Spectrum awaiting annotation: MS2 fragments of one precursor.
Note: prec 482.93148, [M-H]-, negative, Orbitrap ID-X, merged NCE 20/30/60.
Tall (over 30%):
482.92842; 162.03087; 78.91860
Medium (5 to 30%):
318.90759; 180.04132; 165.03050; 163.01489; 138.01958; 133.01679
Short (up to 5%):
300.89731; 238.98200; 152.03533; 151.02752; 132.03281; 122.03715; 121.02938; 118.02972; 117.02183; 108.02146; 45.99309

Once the [M-H]- adduct is accounted for, M = 482.93148 + 1.0073 = 483.9388 Da.
Allowing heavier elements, C16H14Br2N4O4 fits at +1.2 ppm (RDBE 11).
Fragment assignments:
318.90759 C9H9Br2N2O-, loss of C7H4N2O3
180.04132 C7H6N3O3-, loss of C9H7Br2NO
165.03050 C7H5N2O3-, loss of C9H8Br2N2O
163.01489 C7H3N2O3-, loss of C9H10Br2N2O
162.03087 C7H4N3O2-, loss of C9H9Br2NO2
133.01679 C7H3NO2-, loss of C9H10Br2N3O2
78.91860 Br-, loss of C16H13BrN4O4; bromide
Matched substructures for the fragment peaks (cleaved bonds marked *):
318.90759 *NC(=O)CNc1cc(Br)c(C)c(Br)c1
180.04132 *NN=Cc1cc([N+](=O)[O-])ccc1O
165.03050 *N=Cc1cc([N+](=O)[O-])ccc1O
163.01489 *N=Cc1cc([N+](=O)[O-])ccc1O
Answer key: L67 (C16H14Br2N4O4); SMILES Cc1c(Br)cc(NCC(=O)NN=Cc2cc([N+](=O)[O-])ccc2O)cc1Br
